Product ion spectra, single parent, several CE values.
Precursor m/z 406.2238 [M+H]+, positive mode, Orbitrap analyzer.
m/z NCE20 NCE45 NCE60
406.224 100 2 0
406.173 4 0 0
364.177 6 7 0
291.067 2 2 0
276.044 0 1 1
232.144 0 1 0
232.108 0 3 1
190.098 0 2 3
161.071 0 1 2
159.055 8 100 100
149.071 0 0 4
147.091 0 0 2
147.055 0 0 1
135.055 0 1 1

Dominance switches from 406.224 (C23H28N5O2+) to 159.055 (C9H7N2O+) across the collision energy range.
1. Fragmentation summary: 159.055 C9H7N2O+
2. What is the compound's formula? C23H27N5O2
3. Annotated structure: Cc1nc2ccc(C(=O)N3CCC4(CC3)CC(=O)c3c(cnn3C(C)C)C4)cc2[nH]1
